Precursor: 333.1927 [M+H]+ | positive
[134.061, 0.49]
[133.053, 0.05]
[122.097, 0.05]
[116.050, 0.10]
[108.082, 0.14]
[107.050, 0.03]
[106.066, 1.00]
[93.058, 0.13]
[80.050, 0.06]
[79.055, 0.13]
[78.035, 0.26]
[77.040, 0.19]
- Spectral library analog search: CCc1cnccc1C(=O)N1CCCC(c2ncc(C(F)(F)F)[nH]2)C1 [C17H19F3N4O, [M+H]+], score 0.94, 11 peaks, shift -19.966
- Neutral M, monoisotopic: 332.1848
- Formulas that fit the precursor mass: C17H24N4O3 (+1.8 ppm), C13H28F3N2O2P (+4.1 ppm), C15H23F3N4O (+9.1 ppm), C12H22F2N8O (-9.2 ppm); 26 CHNOPSFCl formulas within 10 ppm
- From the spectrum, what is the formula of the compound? C17H24N4O3
- Identify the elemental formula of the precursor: C17H25N4O3+
- Fragment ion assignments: 134.061 C8H8NO+, 116.050 C8H6N+, 108.082 C7H10N+, 106.066 C7H8N+, 93.058 C6H7N+, 80.050 C5H6N+, 78.035 C5H4N+, 77.040 C6H5+
- Annotation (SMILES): c1cc(C(=O)N2CCC3C(C2)NC(=O)N3CCOC)c(CC)cn1
- MS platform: Bruker timsTOF Pro 2
- Collision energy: 60 eV
- CCS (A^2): 178.5
